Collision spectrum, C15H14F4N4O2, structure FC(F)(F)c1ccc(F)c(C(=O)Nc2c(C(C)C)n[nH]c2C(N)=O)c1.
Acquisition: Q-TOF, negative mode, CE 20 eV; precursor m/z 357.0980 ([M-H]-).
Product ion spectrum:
intense (above 30% of base peak) | 193.073 [C8H9N4O2-]; 337.092 [C15H12F3N4O2-]; 357.098 [C15H13F4N4O2-]
moderate (5-30%) | 150.067 [C7H8N3O-]; 294.036; 294.085 [C14H11F3N3O-]
faint (below 5%) | 149.083 [C7H9N4-]; 163.018 [C7H3F4-]; 225.028; 314.092 [C14H12F4N3O-]; 339.089 [C15H11F4N4O-]
Collision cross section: 189.0
